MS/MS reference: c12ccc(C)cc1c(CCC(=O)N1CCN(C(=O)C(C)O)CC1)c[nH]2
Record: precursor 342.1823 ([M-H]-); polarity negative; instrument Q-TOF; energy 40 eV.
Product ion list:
Ion m/z: 72.046,84.045,88.041,98.063,113.071,114.057,125.072,127.088,157.098,270.161
Height: 8,2,18,2,2,7,11,100,33,9
annotation: C3H6NO-,C4H6NO-,C3H6NO2-,C5H8NO-,C5H9N2O-,C5H8NO2-,C6H9N2O-,C6H11N2O-,C7H13N2O2-,C16H20N3O-
Ion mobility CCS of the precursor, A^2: 178.9
